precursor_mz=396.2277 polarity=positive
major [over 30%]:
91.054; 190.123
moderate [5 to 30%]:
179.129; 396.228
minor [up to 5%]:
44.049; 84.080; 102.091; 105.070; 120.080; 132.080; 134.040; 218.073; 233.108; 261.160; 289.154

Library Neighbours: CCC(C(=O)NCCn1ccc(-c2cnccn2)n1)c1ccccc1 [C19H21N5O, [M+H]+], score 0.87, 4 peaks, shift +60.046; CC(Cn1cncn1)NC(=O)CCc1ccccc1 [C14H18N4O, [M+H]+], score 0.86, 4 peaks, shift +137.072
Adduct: [M+H]+
Neutral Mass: 395.2209
Candidate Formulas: C15H30F5N3O3 (-0.8 ppm), C23H29N3O3 (-1.2 ppm), C17H35Cl2N5O (-3.7 ppm), C16H34N3O6P (+4.8 ppm); 26 CHNOPSFCl formulas within 5 ppm
Formula: C23H29N3O3
Smiles: CC(NC(=O)C(c1ccccc1)N1CCC(O)CC1)C(=O)NCc1ccccc1
Instrument: Orbitrap ID-X
Collision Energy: NCE 20/30/60 merged
